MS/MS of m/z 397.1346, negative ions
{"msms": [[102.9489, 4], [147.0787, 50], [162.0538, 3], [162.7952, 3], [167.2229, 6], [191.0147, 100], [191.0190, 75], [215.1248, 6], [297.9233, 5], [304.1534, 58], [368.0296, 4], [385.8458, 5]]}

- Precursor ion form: [M-H]-
- Formula: C20H22N4O3S
- Peak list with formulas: 191.0190 C10H7O2S-
- Structure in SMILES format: COC1CC(c2nc(C3CC3)n[nH]2)N(S(=O)(=O)c2cccc3ccccc23)C1
- Molecule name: 3-cyclopropyl-5-[(2S,4R)-4-methoxy-1-(naphthalene-1-sulfonyl)pyrrolidin-2-yl]-1H-1,2,4-triazole
- Instrument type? Bruker timsTOF Pro 2
- Collision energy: 40 eV
- CCS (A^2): 195.5
